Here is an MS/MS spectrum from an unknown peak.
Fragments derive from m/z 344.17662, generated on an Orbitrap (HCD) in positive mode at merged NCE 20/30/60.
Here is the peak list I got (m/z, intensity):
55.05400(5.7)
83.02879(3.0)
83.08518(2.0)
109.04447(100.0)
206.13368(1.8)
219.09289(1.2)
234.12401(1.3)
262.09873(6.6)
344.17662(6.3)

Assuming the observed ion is [M+H]+, M is 344.17662 - 1.0073 = 343.1693 Da.
Mass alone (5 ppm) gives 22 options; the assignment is C19H22FN3O2, error -0.8 ppm, RDBE 10.
Formulas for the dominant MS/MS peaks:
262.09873 C13H13FN3O2+, loss of C6H10
109.04447 C7H6F+, loss of C12H17N3O2; fluorobenzyl
55.05400 C4H7+, loss of C15H16FN3O2
Interpreted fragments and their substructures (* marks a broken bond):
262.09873 *N(Cc1ccccc1F)C(=O)c1ccc(=O)n(C)n1
109.04447 *Cc1ccccc1F
Result: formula C19H22FN3O2, SMILES Cn1nc(C(=O)N(Cc2ccccc2F)C2CCCCC2)ccc1=O
